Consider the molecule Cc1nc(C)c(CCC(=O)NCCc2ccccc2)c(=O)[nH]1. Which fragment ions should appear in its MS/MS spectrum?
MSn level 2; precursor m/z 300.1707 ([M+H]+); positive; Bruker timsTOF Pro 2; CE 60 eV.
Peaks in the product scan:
peak 68.0496 13
peak 69.0337 20
peak 79.0546 7
peak 80.0493 5
peak 82.0654 13
peak 92.0504 7
peak 96.0451 57
peak 105.0707 17
peak 110.0607 50
peak 133.0765 8
peak 137.0714 81
peak 151.0873 100
Ion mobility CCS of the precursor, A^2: 173.3
